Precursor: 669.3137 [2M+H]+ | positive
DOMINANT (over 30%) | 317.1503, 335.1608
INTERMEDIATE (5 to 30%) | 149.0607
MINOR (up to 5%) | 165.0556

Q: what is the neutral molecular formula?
C17H22N2O5
Fragmentation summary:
335.1608 C17H23N2O5+, 317.1503 C17H21N2O4+, 149.0607 C9H9O2+
Name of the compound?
2-methoxy-5-({[5-oxo-1-(propan-2-yl)pyrrolidin-3-yl]formamido}methyl)benzoic acid
SMILES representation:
COc1ccc(CNC(=O)C2CC(=O)N(C(C)C)C2)cc1C(=O)O
Instrument:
Bruker timsTOF Pro 2
CE:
stepped 20/40/60 eV
CCS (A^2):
251.1
